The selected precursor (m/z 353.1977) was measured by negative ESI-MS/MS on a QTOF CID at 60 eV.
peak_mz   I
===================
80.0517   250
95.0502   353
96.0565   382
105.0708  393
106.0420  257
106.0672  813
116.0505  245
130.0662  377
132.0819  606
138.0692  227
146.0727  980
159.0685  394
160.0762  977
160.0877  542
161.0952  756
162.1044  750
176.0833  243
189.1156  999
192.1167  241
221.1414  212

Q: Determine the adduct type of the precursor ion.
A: [M-H]-
Q: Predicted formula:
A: C20H26N4O2
Q: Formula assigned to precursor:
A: C20H25N4O2-
Q: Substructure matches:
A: amide, methoxy, benzene ring, pyrrolidine
Q: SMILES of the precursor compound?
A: COCc1n[nH]c(C2CN(C(=O)c3c(C)cccc3C)CC2C2CC2)n1
